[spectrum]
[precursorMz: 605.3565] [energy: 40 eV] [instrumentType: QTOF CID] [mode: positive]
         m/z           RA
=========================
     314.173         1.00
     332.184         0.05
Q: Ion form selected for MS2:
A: [2M+Na]+
Q: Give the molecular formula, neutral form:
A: C17H25NO3
